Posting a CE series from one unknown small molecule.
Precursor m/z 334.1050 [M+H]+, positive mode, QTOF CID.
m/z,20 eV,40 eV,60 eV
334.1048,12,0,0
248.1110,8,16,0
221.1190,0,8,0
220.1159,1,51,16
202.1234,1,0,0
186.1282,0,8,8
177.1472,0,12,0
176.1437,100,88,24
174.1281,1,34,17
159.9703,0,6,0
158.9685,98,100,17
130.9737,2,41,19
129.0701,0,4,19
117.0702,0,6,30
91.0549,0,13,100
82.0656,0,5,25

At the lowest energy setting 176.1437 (C12H18N+) is the base peak; at the highest, 91.0549 (C7H7+) is.
fragments: 248.1110 C14H18NOS+; 220.1159 C13H18NS+; 176.1437 C12H18N+; 174.1281 C12H16N+; 158.9685 C4H3N2OS2+; 130.9737 C3H3N2S2+; 129.0701 C10H9+; 117.0702 C9H9+
formula: C16H19N3OS2
smiles: O=C(CSc1nncs1)N1CCC(Cc2ccccc2)CC1
